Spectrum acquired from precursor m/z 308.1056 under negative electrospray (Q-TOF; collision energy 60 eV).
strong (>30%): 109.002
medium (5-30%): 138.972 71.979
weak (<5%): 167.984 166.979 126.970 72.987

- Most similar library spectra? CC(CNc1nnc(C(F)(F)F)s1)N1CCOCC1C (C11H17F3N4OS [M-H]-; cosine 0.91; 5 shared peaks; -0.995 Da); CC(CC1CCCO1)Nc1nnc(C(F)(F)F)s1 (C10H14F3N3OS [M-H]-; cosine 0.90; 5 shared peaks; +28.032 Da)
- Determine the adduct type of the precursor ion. [M-H]-
- Determine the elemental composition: C12H18F3N3OS
- Groups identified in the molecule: alcohol, trifluoromethyl
- Write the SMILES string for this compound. OC1CCCCC1CCCNc1nnc(C(F)(F)F)s1
- Which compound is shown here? 2-(3-{[5-(trifluoromethyl)-1,3,4-thiadiazol-2-yl]amino}propyl)cyclohexan-1-ol
